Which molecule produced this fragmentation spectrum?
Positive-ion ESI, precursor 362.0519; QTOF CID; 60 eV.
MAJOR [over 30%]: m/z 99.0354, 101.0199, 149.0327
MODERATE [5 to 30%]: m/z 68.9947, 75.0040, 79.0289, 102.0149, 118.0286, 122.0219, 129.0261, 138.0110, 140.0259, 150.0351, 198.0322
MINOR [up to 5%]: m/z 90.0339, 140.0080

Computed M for [M+H]+: 362.0519 - 1.0073 = 361.0446
Taking C14H11ClF3N3O3 from the 135 candidates at 10 ppm (+1.4 ppm error, RDBE 9).
With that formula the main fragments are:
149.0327 C5H4F3N2+, loss of C9H8ClNO3
129.0261 C5H3F2N2+, loss of C9H9ClFNO3
102.0149 C4H2F2N+, loss of C10H10ClFN2O3
99.0354 C4H4FN2+, loss of C10H8ClF2NO3
79.0289 C4H3N2+, loss of C10H9ClF3NO3
Fragment-to-structure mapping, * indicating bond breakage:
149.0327 *Cn1ccc(C(F)(F)F)n1
79.0289 *Cn1ccc(*)n1
Identification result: methyl 4-chloro-3-{2-[3-(trifluoromethyl)-1H-pyrazol-1-yl]acetamido}benzoate (C14H11ClF3N3O3) with SMILES COC(=O)c1ccc(Cl)c(NC(=O)Cn2ccc(C(F)(F)F)n2)c1.
